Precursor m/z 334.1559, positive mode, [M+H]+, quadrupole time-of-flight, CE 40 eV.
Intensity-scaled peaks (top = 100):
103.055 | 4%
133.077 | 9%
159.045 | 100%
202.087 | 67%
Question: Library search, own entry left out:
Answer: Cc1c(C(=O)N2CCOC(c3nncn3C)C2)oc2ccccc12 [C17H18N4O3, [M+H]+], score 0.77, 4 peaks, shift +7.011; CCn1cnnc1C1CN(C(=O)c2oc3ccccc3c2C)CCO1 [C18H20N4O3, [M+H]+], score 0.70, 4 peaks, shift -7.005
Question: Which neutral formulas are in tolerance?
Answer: C20H19N3O2 (+2.7 ppm), C12H20F5N3O2 (+3.2 ppm), C14H27ClF3NS (-5.6 ppm); 48 CHNOPSFCl formulas within 10 ppm
Question: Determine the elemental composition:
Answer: C20H19N3O2
Question: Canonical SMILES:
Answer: Cc1c(C(=O)NCCn2c(C)nc3ccccc32)oc2ccccc12
